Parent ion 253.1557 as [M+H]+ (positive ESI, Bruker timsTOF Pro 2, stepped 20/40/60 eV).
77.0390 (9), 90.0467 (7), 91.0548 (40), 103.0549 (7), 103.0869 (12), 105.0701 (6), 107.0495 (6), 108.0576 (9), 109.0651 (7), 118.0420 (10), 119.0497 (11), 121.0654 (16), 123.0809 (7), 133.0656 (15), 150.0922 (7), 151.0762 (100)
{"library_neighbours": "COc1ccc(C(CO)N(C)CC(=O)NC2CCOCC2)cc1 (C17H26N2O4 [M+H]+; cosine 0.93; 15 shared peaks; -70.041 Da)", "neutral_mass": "252.1474", "formula": "C13H20N2O3", "smiles": "COc1cccc(C(CO)NC(=O)NC(C)C)c1"}
